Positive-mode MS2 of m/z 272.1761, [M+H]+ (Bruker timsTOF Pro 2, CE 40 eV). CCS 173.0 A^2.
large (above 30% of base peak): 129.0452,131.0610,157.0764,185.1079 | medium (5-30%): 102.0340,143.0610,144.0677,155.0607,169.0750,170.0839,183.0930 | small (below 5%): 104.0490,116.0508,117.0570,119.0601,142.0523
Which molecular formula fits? C16H21N3O. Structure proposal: N#Cc1ccc(N2CCC(NC3CC(O)C3)CC2)cc1.
